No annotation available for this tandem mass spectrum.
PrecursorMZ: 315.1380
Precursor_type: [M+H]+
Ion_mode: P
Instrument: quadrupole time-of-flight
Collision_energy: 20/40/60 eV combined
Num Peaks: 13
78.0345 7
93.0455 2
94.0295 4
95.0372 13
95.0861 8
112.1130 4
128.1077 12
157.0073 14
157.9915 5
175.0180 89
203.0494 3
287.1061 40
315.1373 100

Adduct [M+H]+ -> M = 315.1380 - 1.0073 = 314.1307 Da
With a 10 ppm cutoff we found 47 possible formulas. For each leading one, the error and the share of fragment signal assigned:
C12H16F2N6O2 +1.4 ppm, 93%
C14H22N2O4S +2.2 ppm, 100%
C17H19ClN4 +2.9 ppm, 92%
C11H20F2N2O6 +5.7 ppm, 87%
Since C14H22N2O4S explains more fragment intensity than any rival, it was chosen (+2.2 ppm, RDBE 5).
Reading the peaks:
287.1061 C12H19N2O4S+, loss of ethylene (C2H4)
157.0073 C5H5N2O2S+, loss of C9H18O2
128.1077 C7H14NO+, loss of C7H9NO3S
95.0861 C7H11+, loss of C7H12N2O4S
95.0372 C5H5NO+, loss of C9H18NO3S
Matched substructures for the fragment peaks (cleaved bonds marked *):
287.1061 *Oc1ccc(S(=O)(=O)NC2CCC(CO)CC2)cn1
157.0073 *NS(=O)(=O)c1ccc(*)nc1
128.1077 *NC1CCC(CO)CC1
95.0861 *CC1CCC(*)CC1
The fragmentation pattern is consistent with CCOc1ccc(S(=O)(=O)NC2CCC(CO)CC2)cn1, formula C14H22N2O4S.
